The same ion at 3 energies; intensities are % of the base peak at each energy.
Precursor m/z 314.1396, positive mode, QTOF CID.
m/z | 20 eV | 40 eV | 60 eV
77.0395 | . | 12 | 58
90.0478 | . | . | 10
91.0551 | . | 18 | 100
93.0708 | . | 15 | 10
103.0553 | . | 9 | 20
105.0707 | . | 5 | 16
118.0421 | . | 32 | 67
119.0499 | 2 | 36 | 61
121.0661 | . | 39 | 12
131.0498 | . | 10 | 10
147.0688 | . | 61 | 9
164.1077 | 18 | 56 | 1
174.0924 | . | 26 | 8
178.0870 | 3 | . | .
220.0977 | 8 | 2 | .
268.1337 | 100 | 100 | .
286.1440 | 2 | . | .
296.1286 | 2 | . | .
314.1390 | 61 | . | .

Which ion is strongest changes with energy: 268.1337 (C17H18NO2+) at the low end, 91.0551 (C7H7+) at the high end.
{"adduct": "[M+H]+", "fragments": "268.1337 C17H18NO2+, 174.0924 C11H12NO+, 164.1077 C10H14NO+, 147.0688 C9H9NO+, 131.0498 C9H7O+, 121.0661 C8H9O+, 119.0499 C8H7O+, 118.0421 C8H6O+", "formula": "C18H19NO4", "smiles": "O=C(O)C1c2ccccc2OCCN1CCOc1ccccc1"}
